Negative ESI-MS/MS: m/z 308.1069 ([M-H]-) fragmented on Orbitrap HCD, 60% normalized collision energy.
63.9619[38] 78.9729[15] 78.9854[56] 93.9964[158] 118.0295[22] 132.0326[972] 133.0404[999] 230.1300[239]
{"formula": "C14H19N3O3S", "precursor_ion": "C14H18N3O3S-", "groups": "sulfonamide, benzene ring, piperidine", "smiles": "CS(=O)(=O)N1CCC(CNc2nc3ccccc3o2)CC1"}
